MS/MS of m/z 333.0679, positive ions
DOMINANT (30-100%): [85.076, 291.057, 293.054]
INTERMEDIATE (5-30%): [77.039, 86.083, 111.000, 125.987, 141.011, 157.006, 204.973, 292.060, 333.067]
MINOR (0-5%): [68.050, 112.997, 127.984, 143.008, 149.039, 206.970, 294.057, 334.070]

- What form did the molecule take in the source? [M+H]+
- Candidate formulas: C12H15ClFN4O2P (+0.3 ppm), C10H12N4O9 (+0.6 ppm), C13H17ClN2O4S (+2.6 ppm), C10H13ClN6O5 (-8.9 ppm); 103 CHNOPSFCl formulas within 10 ppm
- Formula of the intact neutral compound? C13H17ClN2O4S
- Fragment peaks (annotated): 291.057 C11H16ClN2O3S+; 141.011 C7H6ClO+; 85.076 C4H9N2+
- Which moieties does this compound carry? amide, methoxy, sulfonamide, benzene ring, piperazine, aryl chloride
- Connectivity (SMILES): c1(Cl)ccc(S(=O)(=O)N2CCN(C(C)=O)CC2)cc1OC
- Which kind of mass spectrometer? Bruker timsTOF Pro 2
- CE: 20/40/60 eV combined
- Collision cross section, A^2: 175.9
